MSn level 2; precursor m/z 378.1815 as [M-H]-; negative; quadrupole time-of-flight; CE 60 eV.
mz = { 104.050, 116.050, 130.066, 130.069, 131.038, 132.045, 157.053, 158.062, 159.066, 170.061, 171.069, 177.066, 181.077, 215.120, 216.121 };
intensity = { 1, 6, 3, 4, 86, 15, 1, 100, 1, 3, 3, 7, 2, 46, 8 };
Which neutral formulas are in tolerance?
C14H29N5O5S (-0.4 ppm), C22H25N3O3 (-2.1 ppm), C17H28F3N3OS (-4.6 ppm); 57 CHNOPSFCl formulas within 10 ppm
Neutral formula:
C22H25N3O3
Give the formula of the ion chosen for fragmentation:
C22H24N3O3-
Which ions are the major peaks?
215.120 C13H15N2O-, 177.066 C9H9N2O2-, 158.062 C10H8NO-, 132.045 C8H6NO-, 131.038 C8H5NO-
Substructures:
amide; lactam; benzene ring; pyridine; piperidine
Give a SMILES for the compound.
CCOc1nc(C)ccc1C(=O)N1CCC(C2C(=O)Nc3ccccc32)CC1
Compound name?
3-[1-(2-ethoxy-6-methylpyridine-3-carbonyl)piperidin-4-yl]-2,3-dihydro-1H-indol-2-one
